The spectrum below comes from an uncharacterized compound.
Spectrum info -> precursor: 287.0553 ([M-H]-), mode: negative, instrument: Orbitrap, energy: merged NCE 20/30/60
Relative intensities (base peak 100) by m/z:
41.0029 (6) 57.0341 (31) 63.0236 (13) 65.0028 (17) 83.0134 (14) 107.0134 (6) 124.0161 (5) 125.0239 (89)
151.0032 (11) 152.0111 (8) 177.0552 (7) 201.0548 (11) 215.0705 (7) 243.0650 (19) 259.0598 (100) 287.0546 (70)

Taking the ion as [M-H]-, the neutral mass is 287.0553 + 1.0073 = 288.0626 Da.
The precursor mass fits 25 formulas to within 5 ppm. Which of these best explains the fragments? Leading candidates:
C10H13ClN4O4 +0.2 ppm, 95%
C9H13N4O5P +0.8 ppm, 98%
C7H15F2N4O2PS +1.5 ppm, 90%
C13H14F2O3S -2.1 ppm, 100%
C15H12O6 -2.8 ppm, 100%
Tied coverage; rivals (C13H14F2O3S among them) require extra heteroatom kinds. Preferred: C15H12O6, -2.8 ppm, RDBE 10.
Going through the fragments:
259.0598 C14H11O5-, loss of carbon monoxide (CO)
243.0650 C14H11O4-, loss of CO2
215.0705 C13H11O3-, loss of C2O3
201.0548 C12H9O3-, loss of C3H2O3
152.0111 C7H4O4-, loss of C8H7O2
151.0032 C7H3O4-, loss of C8H8O2
125.0239 C6H5O3-, loss of C9H6O3
107.0134 C6H3O2-, loss of C9H8O4
63.0236 C5H3-, loss of C10H8O6
Give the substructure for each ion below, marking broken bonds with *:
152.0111 *Oc1cc(O)cc(O)c1C(*)=O
151.0032 *Oc1cc(O)cc(O)c1C(*)=O
125.0239 *Oc1cc(O)cc(O)c1*
107.0134 *c1cc(O)cc(O)c1*
The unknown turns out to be aromadendrin; its formula is C15H12O6 and its SMILES is O=C1c2c(O)cc(O)cc2OC(c2ccc(O)cc2)C1O.
Into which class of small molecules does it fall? Flavans
Reported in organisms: Maclura cochinchinensis, Annona muricata, Prunus persica and 43 more
